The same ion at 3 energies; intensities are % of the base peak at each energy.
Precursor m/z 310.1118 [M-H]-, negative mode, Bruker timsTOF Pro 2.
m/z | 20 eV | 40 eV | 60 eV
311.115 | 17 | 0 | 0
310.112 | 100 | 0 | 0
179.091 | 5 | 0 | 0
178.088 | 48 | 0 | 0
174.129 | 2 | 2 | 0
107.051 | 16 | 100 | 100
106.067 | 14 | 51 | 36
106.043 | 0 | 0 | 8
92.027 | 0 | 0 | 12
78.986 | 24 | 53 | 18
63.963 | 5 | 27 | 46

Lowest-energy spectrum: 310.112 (C15H20NO4S-) on top. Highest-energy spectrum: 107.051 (C7H7O-) on top.
FRAGMENTS: 178.088 C10H12NO2-, 107.051 C7H7O-, 106.067 C7H8N-, 92.027 C6H4O-, 78.986 CH3O2S-, 63.963 O2S-
FORMULA: C15H21NO4S
SMILES: Cc1cccc(OC(C)C(=O)NC2(C)CCS(=O)(=O)C2)c1
